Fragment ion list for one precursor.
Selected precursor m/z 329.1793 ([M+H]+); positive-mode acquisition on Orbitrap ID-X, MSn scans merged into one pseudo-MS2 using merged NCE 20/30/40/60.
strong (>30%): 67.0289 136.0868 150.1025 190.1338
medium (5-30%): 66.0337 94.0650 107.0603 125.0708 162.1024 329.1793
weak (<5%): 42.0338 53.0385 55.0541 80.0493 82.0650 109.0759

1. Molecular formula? C18H24N4S
2. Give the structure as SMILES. Cc1cc(C)nc(N2CCC(N3CCc4sccc4C3)CC2)n1
